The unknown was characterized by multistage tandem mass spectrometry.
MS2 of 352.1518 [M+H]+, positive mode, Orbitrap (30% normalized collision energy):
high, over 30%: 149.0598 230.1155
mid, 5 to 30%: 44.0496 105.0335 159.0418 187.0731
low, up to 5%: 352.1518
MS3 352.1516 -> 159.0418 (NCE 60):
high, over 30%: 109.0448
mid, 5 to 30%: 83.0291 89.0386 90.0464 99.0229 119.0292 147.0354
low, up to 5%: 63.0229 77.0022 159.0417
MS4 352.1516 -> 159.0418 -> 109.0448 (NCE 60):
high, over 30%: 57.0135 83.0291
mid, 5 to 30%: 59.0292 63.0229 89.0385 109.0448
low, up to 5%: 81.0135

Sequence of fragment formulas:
C19H21F3NO2+ -(C11H15NO2)-> C8H6F3+ -(CF2)-> C7H6F+
{"formula": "C19H20F3NO2", "name": "benfluorex", "smiles": "FC(F)(F)c1cccc(CC(C)NCCOC(=O)c2ccccc2)c1"}
